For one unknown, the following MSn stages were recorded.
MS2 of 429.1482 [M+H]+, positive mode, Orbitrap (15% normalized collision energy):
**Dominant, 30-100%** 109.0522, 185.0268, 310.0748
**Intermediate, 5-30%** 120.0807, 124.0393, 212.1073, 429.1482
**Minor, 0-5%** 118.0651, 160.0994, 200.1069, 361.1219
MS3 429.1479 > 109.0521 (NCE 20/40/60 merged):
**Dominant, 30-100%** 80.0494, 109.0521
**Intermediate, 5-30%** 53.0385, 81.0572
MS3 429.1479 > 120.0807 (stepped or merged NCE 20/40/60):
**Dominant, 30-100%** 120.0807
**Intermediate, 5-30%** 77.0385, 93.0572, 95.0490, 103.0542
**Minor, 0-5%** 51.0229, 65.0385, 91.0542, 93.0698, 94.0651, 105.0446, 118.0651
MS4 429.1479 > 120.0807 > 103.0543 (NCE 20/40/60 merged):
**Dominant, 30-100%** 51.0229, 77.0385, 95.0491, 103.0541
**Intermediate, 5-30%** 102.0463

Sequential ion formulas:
C22H25N2O5S+ -(C16H18NO4S)-> C6H7NO+
C22H25N2O5S+ -(C14H15NO5S)-> C8H10N+ -(H3N)-> C8H7+
Molecular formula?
C22H24N2O5S
Suggested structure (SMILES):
c1coc(C(CNS(=O)(=O)c2cc(OC)ccc2OC)N2CCc3ccccc32)c1
